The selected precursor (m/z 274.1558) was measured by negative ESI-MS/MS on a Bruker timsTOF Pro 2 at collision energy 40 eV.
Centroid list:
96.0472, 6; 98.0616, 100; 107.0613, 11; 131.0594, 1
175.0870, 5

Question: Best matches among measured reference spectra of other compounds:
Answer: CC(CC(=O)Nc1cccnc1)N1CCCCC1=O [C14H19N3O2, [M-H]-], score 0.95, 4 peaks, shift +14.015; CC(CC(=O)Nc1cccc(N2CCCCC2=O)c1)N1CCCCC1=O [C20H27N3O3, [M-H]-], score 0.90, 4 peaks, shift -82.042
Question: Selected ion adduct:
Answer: [M-H]-
Question: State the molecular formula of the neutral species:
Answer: C15H21N3O2
Question: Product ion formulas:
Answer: 175.0870 C10H11N2O-, 107.0613 C6H7N2-, 98.0616 C5H8NO-, 96.0472 C5H6NO-
Question: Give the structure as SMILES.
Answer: Cc1ncccc1NC(=O)CC(C)N1CCCCC1=O
